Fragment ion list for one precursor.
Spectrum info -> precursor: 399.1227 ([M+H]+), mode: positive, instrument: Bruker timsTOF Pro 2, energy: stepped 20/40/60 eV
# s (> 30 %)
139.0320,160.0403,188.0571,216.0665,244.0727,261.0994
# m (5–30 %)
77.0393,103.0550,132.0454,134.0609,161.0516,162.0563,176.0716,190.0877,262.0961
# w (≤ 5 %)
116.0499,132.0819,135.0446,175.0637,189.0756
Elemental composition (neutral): C20H19ClN4O3. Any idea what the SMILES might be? Cc1c(C(=O)NC(C)c2cccc(Cl)c2)nnn1-c1ccc2c(c1)OCCO2. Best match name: N-[1-(3-chlorophenyl)ethyl]-1-(2,3-dihydro-1,4-benzodioxin-6-yl)-5-methyl-1H-1,2,3-triazole-4-carboxamide.
